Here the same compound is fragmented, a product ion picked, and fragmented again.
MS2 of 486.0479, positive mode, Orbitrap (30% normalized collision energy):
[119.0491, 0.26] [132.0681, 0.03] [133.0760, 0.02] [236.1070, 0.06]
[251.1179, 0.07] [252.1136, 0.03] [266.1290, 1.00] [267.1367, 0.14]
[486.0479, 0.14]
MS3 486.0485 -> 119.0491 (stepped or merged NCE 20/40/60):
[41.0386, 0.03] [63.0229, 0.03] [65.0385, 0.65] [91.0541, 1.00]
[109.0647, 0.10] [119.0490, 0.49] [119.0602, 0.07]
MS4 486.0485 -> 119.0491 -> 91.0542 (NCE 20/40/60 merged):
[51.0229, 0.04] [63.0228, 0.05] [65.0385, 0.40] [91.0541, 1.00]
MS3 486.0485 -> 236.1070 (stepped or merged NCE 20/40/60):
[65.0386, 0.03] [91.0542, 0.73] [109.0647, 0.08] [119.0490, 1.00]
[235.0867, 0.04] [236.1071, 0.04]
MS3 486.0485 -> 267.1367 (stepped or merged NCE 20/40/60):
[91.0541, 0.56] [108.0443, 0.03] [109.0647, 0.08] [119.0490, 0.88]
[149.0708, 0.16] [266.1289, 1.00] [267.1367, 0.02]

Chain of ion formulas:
C22H21BrN3O3S+ -(C14H14BrN3O2S)-> C8H7O+ -(CO)-> C7H7+
C22H21BrN3O3S+ -(C6H7BrN2O2S)-> C16H14NO+
So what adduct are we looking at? [M+H]+. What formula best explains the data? C22H20BrN3O3S. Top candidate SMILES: CC(=NNS(=O)(=O)c1ccc(Br)cc1)c1ccc(NC(=O)c2ccccc2C)cc1.
